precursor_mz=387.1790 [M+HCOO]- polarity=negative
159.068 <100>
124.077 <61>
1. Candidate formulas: C14H31FN2O2S2 (-0.9 ppm), C17H22N6O2 (+1.1 ppm), C13H28ClFN4O3 (-7.6 ppm), C15H21F3N6 (+8.2 ppm); 44 CHNOPSFCl formulas within 10 ppm
2. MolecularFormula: C17H22N6O2
3. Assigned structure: CNC(=O)C1CCC(NC(=O)Nc2ccc(-n3cccn3)nc2)CC1
4. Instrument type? Bruker timsTOF Pro 2
5. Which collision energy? 40 eV
6. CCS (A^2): 197.6
